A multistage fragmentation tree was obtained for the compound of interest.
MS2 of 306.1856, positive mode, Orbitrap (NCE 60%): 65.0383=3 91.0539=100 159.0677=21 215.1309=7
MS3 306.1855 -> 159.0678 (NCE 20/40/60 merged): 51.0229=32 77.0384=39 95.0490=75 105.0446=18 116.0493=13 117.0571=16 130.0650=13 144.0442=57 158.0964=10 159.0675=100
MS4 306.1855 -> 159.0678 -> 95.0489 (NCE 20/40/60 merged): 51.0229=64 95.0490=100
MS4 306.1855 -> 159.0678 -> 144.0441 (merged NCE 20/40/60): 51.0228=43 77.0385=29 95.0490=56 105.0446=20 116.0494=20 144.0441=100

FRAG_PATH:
C21H24NO+ -(C11H15)-> C10H9NO+ -(C4H2N)-> C6H7O+
C21H24NO+ -(C11H15)-> C10H9NO+ -(CH3)-> C9H6NO+
Adduct: [M+H]+
Formula: C21H23NO
Smiles: CC1(C)CC(=O)C=C(N(Cc2ccccc2)c2ccccc2)C1
